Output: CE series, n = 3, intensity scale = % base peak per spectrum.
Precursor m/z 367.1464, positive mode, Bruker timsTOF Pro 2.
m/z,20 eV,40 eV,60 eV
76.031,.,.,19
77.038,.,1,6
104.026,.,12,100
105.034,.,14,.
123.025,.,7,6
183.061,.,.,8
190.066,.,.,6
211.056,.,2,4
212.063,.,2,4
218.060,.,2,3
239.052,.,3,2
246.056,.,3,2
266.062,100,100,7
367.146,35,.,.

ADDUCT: [M+H]+
FORMULA: C21H19FN2O3
SMILES: O=C(NC1CCOCC1)c1ccccc1-c1ncc(-c2ccccc2F)o1
NAME: 2-[5-(2-fluorophenyl)-1,3-oxazol-2-yl]-N-(oxan-4-yl)benzamide
